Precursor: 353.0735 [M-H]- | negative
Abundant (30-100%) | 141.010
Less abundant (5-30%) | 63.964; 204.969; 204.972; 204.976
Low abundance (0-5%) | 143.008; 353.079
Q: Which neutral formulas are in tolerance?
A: C16H19ClN2O3S (+0.8 ppm), C15H24Cl2O3S (-4.4 ppm), C14H18ClF3N2OS (+7.7 ppm), C12H20ClF4O3P (+9.3 ppm), C11H23Cl2F2N2O2P (-9.7 ppm); 126 CHNOPSFCl formulas within 10 ppm
Q: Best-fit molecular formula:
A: C16H19ClN2O3S
Q: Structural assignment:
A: CCCOc1cc(C)c(Cl)cc1S(=O)(=O)NCc1ccccn1
Q: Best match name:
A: 5-chloro-4-methyl-2-propoxy-N-[(pyridin-2-yl)methyl]benzene-1-sulfonamide
Q: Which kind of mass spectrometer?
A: Bruker timsTOF Pro 2
Q: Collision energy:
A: 40 eV
Q: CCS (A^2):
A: 182.4
